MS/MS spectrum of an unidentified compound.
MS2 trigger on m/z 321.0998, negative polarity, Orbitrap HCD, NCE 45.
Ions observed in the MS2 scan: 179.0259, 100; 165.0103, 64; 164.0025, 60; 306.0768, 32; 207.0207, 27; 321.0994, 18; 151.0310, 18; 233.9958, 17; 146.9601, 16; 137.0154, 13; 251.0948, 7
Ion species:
[M-H]-
Mass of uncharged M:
322.1084
Neutral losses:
CH3 (a methyl radical) to 306.0768
From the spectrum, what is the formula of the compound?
C16H19ClN2O3
Degree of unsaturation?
8
Structural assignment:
C1(O)=C(C(C)=O)C(c2ccc(Cl)cc2)N(CCN(C)C)C1=O
